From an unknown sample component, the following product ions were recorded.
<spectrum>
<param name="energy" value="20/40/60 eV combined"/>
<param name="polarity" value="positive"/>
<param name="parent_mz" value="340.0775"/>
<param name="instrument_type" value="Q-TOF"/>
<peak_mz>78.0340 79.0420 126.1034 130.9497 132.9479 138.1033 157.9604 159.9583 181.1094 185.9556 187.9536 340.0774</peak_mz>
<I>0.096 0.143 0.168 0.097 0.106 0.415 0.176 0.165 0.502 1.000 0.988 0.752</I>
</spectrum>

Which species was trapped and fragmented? [M+H]+
Formula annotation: C13H18BrN5O
List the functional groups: amide; aryl bromide
Q: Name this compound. 4-bromo-1-methyl-N-{[4-methyl-5-(propan-2-yl)-4H-1,2,4-triazol-3-yl]methyl}-1H-pyrrole-2-carboxamide
What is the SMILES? CC(C)c1nnc(CNC(=O)c2cc(Br)cn2C)n1C
